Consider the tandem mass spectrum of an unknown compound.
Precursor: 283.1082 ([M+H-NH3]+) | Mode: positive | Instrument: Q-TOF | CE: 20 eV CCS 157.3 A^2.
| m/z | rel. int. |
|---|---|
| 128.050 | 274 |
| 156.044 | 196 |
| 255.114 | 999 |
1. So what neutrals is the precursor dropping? CO (carbon monoxide) to 255.114
2. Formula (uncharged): C16H17N3O3
3. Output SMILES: c12ccccc1ccnc2C(=O)N1CC(OC)CC1C(N)=O
